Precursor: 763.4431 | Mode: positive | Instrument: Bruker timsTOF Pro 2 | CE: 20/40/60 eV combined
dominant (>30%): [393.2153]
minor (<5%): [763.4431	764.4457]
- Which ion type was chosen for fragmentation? [2M+Na]+
- Identify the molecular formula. C22H30N2O3
